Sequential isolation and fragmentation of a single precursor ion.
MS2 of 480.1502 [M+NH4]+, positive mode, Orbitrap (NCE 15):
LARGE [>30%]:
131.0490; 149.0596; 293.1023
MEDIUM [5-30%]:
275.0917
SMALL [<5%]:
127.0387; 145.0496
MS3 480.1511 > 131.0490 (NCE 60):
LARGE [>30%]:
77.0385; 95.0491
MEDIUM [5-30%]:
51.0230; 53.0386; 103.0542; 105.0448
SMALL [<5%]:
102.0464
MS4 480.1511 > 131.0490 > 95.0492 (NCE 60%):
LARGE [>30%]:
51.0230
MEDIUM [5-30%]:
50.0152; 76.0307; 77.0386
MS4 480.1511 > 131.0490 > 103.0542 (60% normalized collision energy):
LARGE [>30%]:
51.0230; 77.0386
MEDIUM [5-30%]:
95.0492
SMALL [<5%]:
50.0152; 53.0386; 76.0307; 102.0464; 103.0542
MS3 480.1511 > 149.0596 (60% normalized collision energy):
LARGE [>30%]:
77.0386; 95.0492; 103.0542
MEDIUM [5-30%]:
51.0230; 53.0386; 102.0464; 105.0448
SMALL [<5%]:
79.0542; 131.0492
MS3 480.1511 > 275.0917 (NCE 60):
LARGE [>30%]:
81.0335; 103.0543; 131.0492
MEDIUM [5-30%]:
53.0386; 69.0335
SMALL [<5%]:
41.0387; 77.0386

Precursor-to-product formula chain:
C22H26NO11+ -(C13H19NO10)-> C9H7O+ -(C3)-> C6H7O+
C22H26NO11+ -(C13H19NO10)-> C9H7O+ -(CO)-> C8H7+
C22H26NO11+ -(C13H17NO9)-> C9H9O2+
C22H26NO11+ -(C7H11NO6)-> C15H15O5+
Question: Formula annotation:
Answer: C22H22O11
Question: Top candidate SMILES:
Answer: O=C(C=Cc1ccccc1)OCC1OC(OC(=O)c2cc(O)c(O)c(O)c2)C(O)C(O)C1O
Question: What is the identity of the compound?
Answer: 1-O-Galloyl-6-O-cinnamoylglucose
